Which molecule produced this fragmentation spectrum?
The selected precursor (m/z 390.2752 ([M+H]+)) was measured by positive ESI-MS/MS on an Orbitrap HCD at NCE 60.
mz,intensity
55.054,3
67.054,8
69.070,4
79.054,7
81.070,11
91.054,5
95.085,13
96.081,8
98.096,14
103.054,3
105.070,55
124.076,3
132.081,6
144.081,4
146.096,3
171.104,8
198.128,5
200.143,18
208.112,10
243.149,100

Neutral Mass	389.2678
Formula	C22H35N3O3
Groups	alcohol, tertiary amine, urea, benzene ring, piperidine
Smiles	CC1CC(CNC(=O)NCC2CCN(CC(O)c3ccccc3)CC2)CCO1
